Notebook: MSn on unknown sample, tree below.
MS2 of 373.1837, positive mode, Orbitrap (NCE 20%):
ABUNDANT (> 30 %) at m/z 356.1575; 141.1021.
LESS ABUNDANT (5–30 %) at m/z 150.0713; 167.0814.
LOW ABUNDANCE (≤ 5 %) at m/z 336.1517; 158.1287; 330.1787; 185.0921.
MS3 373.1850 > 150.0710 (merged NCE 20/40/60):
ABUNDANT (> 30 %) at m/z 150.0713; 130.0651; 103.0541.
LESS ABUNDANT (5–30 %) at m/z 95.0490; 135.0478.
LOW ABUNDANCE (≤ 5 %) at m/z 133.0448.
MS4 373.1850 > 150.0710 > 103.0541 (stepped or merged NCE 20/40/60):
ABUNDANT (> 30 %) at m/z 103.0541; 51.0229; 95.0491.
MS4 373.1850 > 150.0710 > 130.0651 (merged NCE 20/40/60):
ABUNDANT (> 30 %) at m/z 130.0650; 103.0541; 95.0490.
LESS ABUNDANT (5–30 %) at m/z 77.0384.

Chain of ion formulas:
C17H24F3N4O2+ -(C8H15F2N3O2)-> C9H9FN+ -(CH2FN)-> C8H7+
C17H24F3N4O2+ -(C8H15F2N3O2)-> C9H9FN+ -(FH)-> C9H8N+
- Note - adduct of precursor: [M+H]+
- What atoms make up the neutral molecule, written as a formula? C17H23F3N4O2
- Propose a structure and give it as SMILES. NC(=O)NCC1CCCN(C(=O)NCCc2ccccc2C(F)(F)F)C1
